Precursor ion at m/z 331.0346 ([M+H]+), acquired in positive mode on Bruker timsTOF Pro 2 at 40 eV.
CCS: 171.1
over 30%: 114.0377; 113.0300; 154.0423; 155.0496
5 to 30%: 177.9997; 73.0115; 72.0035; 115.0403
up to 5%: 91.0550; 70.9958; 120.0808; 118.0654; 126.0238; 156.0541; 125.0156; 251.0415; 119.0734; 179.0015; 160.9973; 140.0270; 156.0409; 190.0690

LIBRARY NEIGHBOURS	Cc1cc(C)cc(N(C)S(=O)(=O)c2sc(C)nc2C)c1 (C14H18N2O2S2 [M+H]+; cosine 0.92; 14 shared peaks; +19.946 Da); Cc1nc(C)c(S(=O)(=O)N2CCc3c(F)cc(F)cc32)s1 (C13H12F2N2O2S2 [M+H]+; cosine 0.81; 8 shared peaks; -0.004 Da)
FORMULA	C13H15ClN2O2S2
SMILES	S(=O)(=O)(c1sc(C)nc1C)N(C)c1ccc(C)c(Cl)c1
